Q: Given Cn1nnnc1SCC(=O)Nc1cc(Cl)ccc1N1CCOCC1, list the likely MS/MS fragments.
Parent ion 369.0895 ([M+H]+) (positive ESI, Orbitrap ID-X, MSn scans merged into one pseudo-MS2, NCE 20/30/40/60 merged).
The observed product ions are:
# Ion m/z	int	annotation
152.0135	543
166.0292	244
210.0554	240
211.0633	283	C10H12ClN2O+
222.0557	391
243.0354	219	C10H12ClN2OS+
285.0461	999	C12H14ClN2O2S+
369.0892	366	C14H18ClN6O2S+
